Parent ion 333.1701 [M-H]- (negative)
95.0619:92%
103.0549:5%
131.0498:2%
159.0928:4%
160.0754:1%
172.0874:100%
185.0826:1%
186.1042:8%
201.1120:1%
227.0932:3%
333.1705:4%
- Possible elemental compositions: C20H22N4O (-5.9 ppm), C15H22N6O3 (+6.1 ppm), C13H24F2N6S (+6.7 ppm), C12H26ClF3N4O (+7.9 ppm), C20H24F2O2 (+8.8 ppm); 33 CHNOPSFCl formulas within 10 ppm
- Neutral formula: C20H22N4O
- double_bond_equivalents: 12
- Which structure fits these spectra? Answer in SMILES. Cc1cc(C)n(-c2ccc(CNC(=O)CCc3ccccc3)cn2)n1
- Which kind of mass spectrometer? Bruker timsTOF Pro 2
- Which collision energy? 40 eV
- Collision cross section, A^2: 193.4
